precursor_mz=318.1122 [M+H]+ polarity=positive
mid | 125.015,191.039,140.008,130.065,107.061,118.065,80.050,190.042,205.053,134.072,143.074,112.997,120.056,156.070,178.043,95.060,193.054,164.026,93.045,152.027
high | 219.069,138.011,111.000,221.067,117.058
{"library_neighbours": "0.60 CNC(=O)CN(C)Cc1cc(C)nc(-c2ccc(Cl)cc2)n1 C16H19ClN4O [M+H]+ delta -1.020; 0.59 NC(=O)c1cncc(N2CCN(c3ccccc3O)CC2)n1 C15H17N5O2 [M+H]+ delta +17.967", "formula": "C15H16ClN5O", "fragments": "143.074 C10H9N+, 138.011 C7H5ClN+, 134.072 C7H8N3+, 130.065 C9H8N+, 125.015 C7H6Cl+, 118.065 C8H8N+, 117.058 C8H7N+, 111.000 C6H4Cl+", "diagnostic_ions": "125.015 = chlorobenzyl", "rdbe": "10", "smiles": "c1cc(Cl)ccc1N1CCN(c2cncc(C(N)=O)n2)CC1", "instrument": "Bruker timsTOF Pro 2", "collision_energy": "60 eV", "ccs": "176.4"}
